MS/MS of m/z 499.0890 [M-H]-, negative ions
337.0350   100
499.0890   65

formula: C24H20O12
fragments: 337.0350 C18H9O7-
class: Phenylpropanoids and polyketides > Coumarins and derivatives
smiles: O=c1ccc2ccc(Oc3cc4cc(O)c(OC5OC(CO)C(O)C(O)C5O)cc4oc3=O)cc2o1
name: demethyldaphnoretin-7-O-glucoside
instrument: Orbitrap ID-X
collision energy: NCE 20%
